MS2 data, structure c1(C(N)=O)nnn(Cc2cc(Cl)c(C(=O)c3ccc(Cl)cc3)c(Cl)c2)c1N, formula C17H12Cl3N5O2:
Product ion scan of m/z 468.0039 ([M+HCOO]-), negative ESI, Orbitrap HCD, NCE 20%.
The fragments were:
strong (>30%): 110.035 350.984 421.997
medium (5-30%): 83.024 315.008 358.014 378.991
weak (<5%): 351.967
